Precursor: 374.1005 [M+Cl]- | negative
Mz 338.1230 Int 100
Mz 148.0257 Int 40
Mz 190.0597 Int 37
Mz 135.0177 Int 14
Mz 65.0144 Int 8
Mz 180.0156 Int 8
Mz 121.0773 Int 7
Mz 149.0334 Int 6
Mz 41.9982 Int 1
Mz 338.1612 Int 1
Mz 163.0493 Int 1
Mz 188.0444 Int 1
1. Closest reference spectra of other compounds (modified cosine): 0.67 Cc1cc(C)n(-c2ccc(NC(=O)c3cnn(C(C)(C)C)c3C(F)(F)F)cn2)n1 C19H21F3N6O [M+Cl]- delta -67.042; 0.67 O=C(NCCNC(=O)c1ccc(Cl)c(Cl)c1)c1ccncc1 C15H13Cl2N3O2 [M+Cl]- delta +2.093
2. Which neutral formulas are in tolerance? C15H16F3N5O (+1.2 ppm), C12H23ClFN5OS (+4.5 ppm), C18H15F2N5 (+4.6 ppm), C17H25NO2S2 (-4.6 ppm); 23 CHNOPSFCl formulas within 5 ppm
3. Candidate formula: C15H16F3N5O
4. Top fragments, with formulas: 338.1230 C15H15F3N5O-; 190.0597 C7H7F3N3-; 135.0177 C4H2F3N2-; 121.0773 C7H9N2-; 65.0144 C3HN2-
5. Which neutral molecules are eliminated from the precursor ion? ClH (hydrogen chloride) to 338.1230
6. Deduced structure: Cc1cc(NC(=O)N2CCn3nc(C(F)(F)F)cc3C2)cc(C)n1
7. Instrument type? Orbitrap ID-X
8. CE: stepped or merged NCE 15/20/60
